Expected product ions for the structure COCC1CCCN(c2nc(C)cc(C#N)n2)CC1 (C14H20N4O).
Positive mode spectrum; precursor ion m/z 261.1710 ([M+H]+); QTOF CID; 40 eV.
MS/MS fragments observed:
**Intense (over 30%)** 147.0673 [C7H7N4+], 161.0828 [C8H9N4+]
**Moderate (5 to 30%)** 105.0455 [C6H5N2+], 118.0408 [C6H4N3+], 120.0567 [C6H6N3+], 134.0722 [C7H8N3+], 135.0676 [C6H7N4+], 173.0828 [C9H9N4+], 187.0983 [C10H11N4+], 201.1142 [C11H13N4+], 229.1453 [C13H17N4+]
CCS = 162.8
